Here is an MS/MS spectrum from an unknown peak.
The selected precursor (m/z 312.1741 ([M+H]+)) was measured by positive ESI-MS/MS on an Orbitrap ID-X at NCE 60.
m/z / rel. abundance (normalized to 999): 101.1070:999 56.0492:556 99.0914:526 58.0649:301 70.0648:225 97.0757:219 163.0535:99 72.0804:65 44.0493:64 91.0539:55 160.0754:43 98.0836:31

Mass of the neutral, [M+H]+ basis: 312.1741 - 1.0073 = 311.1668 Da
Elemental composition C15H25N3O2S (+0.2 ppm, RDBE 5), picked from 11 formulas within 5 ppm.
Taking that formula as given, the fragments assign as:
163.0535 C5H11N2O2S+, loss of C10H15N
101.1070 C5H13N2+, loss of C10H13NO2S
99.0914 C5H11N2+, loss of C10H15NO2S
97.0757 C5H9N2+, loss of C10H17NO2S
72.0804 C4H10N+, loss of C11H16N2O2S
70.0648 C4H8N+, loss of C11H18N2O2S
58.0649 C3H8N+, loss of C12H18N2O2S
56.0492 C3H6N+, loss of C12H20N2O2S
44.0493 C2H6N+, loss of C13H20N2O2S
Possible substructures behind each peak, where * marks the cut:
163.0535 *S(=O)(=O)N1CCN(C)CC1
101.1070 *N1CCN(C)CC1
99.0914 *N1CCN(C)CC1
97.0757 *N1CCN(C)CC1
In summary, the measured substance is CCC(CNS(=O)(=O)N1CCN(C)CC1)c1ccccc1, of composition C15H25N3O2S.
